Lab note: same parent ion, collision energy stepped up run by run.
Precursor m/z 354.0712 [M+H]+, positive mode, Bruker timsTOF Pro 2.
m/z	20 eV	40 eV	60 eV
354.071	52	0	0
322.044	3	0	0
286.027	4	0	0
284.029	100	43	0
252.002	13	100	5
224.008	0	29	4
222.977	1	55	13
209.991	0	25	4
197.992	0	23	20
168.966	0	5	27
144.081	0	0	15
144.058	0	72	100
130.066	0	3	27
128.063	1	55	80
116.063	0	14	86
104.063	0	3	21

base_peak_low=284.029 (C12H15BrNO2+); base_peak_high=144.058 (C10H8O+)
Q: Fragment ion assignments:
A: 284.029 C12H15BrNO2+, 252.002 C11H11BrNO+, 224.008 C10H11BrN+, 222.977 C10H8BrO+, 209.991 C9H9BrN+, 197.992 C8H9BrN+, 168.966 C7H6Br+, 144.058 C10H8O+
Q: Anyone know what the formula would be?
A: C16H20BrNO3
Q: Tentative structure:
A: CCCC(=O)N1CC(C(=O)OC)C(c2ccc(Br)cc2)C1
